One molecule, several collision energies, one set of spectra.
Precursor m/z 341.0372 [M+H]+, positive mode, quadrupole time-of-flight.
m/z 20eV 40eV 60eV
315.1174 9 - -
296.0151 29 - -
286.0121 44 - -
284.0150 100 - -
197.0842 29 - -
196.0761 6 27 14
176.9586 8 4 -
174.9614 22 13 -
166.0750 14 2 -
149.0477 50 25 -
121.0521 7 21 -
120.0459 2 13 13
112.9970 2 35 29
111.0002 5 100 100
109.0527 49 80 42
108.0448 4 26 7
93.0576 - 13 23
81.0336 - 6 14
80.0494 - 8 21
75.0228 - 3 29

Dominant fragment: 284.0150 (C12H11ClNO3S+) at low energy, 111.0002 (C6H4Cl+) at high energy.
- Write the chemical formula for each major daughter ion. 296.0151 C13H11ClNO3S+, 284.0150 C12H11ClNO3S+, 174.9614 C6H4ClO2S+, 166.0750 C8H10N2O2+, 120.0459 C7H6NO+, 111.0002 C6H4Cl+, 108.0448 C6H6NO+, 93.0576 C6H7N+
- Which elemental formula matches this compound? C14H13ClN2O4S
- Canonical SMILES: NC(=O)COc1cccc(NS(=O)(=O)c2ccc(Cl)cc2)c1
